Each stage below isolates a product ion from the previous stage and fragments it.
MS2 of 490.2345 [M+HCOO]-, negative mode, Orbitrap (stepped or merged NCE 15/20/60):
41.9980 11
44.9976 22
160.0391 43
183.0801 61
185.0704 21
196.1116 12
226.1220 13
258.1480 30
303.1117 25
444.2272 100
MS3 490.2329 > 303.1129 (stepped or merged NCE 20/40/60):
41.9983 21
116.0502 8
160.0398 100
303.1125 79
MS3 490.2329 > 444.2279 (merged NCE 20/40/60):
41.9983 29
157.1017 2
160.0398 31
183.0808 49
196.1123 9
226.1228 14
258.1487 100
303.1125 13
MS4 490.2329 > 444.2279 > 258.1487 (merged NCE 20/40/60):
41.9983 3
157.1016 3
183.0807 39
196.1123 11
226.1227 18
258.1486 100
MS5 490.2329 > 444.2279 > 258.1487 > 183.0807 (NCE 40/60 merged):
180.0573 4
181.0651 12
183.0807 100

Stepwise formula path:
C28H32N3O5- -(C9H17NO3)-> C19H15N2O2-
C28H32N3O5- -(CH2O2)-> C27H30N3O3- -(C11H10N2O)-> C16H20NO2- -(C3H9NO)-> C13H11O-
Q: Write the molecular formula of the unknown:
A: C27H31N3O3
Q: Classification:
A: Isoquinolones and derivatives
Q: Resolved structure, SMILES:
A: COCCN1C(=O)c2ccccc2C(C(=O)NCCc2c[nH]c3ccccc23)C12CCCC2
